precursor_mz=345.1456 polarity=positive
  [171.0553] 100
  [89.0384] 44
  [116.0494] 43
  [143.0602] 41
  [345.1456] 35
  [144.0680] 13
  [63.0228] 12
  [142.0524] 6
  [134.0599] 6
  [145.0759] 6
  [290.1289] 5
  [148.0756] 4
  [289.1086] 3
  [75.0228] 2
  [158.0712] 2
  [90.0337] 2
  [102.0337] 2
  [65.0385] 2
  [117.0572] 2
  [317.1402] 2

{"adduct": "[M+H]+", "neutral_mass": "344.1386", "candidate_formulas": "C19H16N6O (-0.7 ppm), C11H26ClN4O4P (+0.9 ppm), C11H18ClFN10 (-1.5 ppm), C18H26ClFOS (+1.8 ppm), C16H17FN6O2 (-4.0 ppm); 34 CHNOPSFCl formulas within 5 ppm", "formula": "C19H16N6O", "precursor_ion": "C19H17N6O+", "fragments": "171.0553 C10H7N2O+, 144.0680 C9H8N2+, 143.0602 C9H7N2+, 142.0524 C9H6N2+, 89.0384 C7H5+", "rdbe": "15", "groups": "amide, benzene ring, imidazole", "smiles": "Cc1nc(-c2cccc(NC(=O)c3ccc(-n4ccnc4)cc3)c2)n[nH]1", "instrument": "Orbitrap ID-X, MSn scans merged into one pseudo-MS2", "collision_energy": "merged NCE 20/40/45/60"}
